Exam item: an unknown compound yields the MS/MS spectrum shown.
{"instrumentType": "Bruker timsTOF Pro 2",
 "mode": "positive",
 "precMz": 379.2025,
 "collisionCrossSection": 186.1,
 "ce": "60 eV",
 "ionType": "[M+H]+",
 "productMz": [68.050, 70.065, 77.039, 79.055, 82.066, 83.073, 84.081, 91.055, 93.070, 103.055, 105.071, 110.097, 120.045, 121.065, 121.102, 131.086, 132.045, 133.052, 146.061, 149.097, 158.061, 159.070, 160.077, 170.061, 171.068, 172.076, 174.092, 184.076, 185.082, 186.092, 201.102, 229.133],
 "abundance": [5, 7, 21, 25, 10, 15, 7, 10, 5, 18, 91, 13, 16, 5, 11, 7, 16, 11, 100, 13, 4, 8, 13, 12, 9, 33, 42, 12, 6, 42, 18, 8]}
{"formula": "C23H26N2O3", "groups": "amide; benzene ring; piperidine", "smiles": "c12ccccc1oc(C1CCCN(C(=O)C(C)Oc3cccc(C)c3C)C1)n2", "name": "1-[3-(1,3-benzoxazol-2-yl)piperidin-1-yl]-2-(2,3-dimethylphenoxy)propan-1-one"}
